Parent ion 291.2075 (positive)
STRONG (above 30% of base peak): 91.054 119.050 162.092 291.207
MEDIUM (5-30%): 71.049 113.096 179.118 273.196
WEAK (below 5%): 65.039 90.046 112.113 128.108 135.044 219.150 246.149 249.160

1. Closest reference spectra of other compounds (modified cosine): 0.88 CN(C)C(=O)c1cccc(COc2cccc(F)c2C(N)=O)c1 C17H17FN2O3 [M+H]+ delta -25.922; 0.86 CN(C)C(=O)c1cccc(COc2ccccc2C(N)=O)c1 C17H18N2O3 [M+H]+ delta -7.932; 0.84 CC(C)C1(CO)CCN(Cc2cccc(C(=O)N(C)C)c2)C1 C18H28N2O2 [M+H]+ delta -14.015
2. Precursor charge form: [M+H]+
3. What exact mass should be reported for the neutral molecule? 290.1994
4. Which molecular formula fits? C17H26N2O2
5. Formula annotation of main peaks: 273.196 C17H25N2O+, 179.118 C10H15N2O+, 162.092 C10H12NO+, 119.050 C8H7O+, 113.096 C7H13O+, 91.054 C7H7+, 71.049 C4H7O+, 65.039 C5H5+
6. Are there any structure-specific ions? 91.054 = benzyl/tropylium
7. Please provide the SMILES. CCC(NCc1cccc(C(=O)N(C)C)c1)C1CCCO1
8. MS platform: Bruker timsTOF Pro 2
9. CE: stepped 20/40/60 eV
10. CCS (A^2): 174.7
